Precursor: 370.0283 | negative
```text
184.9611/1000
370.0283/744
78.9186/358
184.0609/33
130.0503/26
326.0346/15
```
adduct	[M-H]-
formula	C15H18BrNO5
diagnostic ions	78.9186 = bromide
rdbe	7
groups	carboxylic acid, amide, benzene ring, morpholine, aryl bromide
smiles	Cc1ccc(OC(C)C(=O)N2CCOC(C(=O)O)C2)c(Br)c1
instrument	Bruker timsTOF Pro 2
collision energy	20/40/60 eV combined
ccs	178.8
